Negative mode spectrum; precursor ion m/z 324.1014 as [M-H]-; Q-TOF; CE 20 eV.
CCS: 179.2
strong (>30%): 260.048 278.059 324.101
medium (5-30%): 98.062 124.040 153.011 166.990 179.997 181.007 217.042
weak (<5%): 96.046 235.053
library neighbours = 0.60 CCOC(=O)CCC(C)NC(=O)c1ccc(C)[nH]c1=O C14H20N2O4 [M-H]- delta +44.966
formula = C16H20ClNO4
precursor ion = C16H19ClNO4-
smiles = CCOC1CC(O)(CNC(=O)C2COc3ccc(Cl)cc32)C1
